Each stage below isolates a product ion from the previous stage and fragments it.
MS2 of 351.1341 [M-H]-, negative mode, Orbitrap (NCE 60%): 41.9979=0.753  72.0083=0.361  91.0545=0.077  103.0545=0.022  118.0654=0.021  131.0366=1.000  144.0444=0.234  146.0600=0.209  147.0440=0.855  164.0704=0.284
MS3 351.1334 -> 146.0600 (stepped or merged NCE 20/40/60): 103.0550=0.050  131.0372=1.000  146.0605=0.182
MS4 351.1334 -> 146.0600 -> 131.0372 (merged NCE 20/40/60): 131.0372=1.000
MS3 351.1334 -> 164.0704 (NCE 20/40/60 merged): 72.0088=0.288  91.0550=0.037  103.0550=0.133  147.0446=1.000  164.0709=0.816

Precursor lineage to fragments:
C20H19N2O4- -(C11H11NO3)-> C9H8NO- -(CH3)-> C8H5NO-
Question: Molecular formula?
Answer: C20H20N2O4
Question: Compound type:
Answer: Amino acids, peptides, and analogues
Question: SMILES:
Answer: COc1ccc2c(ccn2CC(=O)NC(Cc2ccccc2)C(=O)O)c1
